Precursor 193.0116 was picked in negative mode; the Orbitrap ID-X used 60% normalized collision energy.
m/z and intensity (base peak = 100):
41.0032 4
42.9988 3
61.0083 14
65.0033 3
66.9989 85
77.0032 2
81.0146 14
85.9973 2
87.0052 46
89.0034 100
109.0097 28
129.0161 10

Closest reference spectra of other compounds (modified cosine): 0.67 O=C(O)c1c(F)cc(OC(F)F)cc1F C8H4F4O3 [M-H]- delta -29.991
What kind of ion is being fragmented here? [M-H]-
So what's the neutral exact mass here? 194.0191
Neutral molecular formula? C7H5F3O3
The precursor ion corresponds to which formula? C7H4F3O3-
Major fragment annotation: 129.0161 C6H3F2O-; 109.0097 C6H2FO-; 89.0034 C6HO-; 61.0083 C5H-
Which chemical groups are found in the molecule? carboxylic acid, furan, trifluoromethyl
Top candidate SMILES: Cc1cc(C(=O)O)c(C(F)(F)F)o1
